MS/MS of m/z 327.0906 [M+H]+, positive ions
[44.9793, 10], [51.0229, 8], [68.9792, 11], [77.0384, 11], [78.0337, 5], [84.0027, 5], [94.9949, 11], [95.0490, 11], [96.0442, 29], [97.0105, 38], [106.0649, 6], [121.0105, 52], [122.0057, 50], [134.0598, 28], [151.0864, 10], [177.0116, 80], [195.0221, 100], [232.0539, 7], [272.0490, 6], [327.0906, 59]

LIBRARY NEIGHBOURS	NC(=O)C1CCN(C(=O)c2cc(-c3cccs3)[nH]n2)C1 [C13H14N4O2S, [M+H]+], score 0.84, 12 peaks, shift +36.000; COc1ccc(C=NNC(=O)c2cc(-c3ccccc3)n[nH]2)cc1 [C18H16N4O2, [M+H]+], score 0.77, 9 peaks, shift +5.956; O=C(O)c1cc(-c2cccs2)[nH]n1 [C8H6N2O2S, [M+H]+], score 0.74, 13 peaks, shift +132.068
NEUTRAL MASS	326.0837
CANDIDATE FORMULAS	C14H16FN2O4P (+0.5 ppm), C16H14N4O2S (-1.3 ppm), C14H8F2N8 (-2.1 ppm); 40 CHNOPSFCl formulas within 5 ppm
FORMULA	C16H14N4O2S
FRAGMENTS	177.0116 C8H5N2OS+, 134.0598 C8H8NO+, 96.0442 C5H6NO+
SMILES	O=C(c1cc(-c2cccs2)[nH]n1)N1CC(Oc2cccnc2)C1
INSTRUMENT	Orbitrap ID-X, MSn scans merged into one pseudo-MS2
COLLISION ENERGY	stepped or merged NCE 20/30/40/60
